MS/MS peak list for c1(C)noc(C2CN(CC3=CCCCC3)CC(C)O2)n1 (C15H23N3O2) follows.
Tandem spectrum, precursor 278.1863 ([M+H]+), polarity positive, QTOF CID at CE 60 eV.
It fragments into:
**big peaks (30-100%)** 93.0708 [C7H9+], 95.0863 [C7H11+]
**mid-size peaks (5-30%)** 67.0557 [C5H7+], 77.0391 [C6H5+], 79.0555 [C6H7+], 80.0632 [C6H8+], 91.0554 [C7H7+]
**small peaks (0-5%)** 65.0396 [C5H5+]
